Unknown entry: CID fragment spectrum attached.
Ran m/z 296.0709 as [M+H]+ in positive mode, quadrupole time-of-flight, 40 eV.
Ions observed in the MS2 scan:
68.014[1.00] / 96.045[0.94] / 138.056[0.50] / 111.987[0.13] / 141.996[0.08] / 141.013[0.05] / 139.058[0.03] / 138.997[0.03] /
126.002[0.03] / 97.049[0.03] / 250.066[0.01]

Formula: C12H13N3O4S
Smiles: CCc1noc(C)c1C(=O)NCc1nc(C(=O)O)cs1
